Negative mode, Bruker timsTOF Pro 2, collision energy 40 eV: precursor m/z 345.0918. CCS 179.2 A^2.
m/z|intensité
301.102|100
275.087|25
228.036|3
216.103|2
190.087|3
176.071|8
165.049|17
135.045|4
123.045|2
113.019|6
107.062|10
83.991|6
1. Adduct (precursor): [M-H]-
2. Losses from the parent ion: CO2 (carbon dioxide) to 301.102
3. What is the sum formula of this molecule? C17H18N2O4S
4. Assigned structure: O=C(O)c1csc(CN2CCCC2c2cccc3c2OCCO3)n1
5. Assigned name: 2-{[2-(2,3-dihydro-1,4-benzodioxin-5-yl)pyrrolidin-1-yl]methyl}-1,3-thiazole-4-carboxylic acid
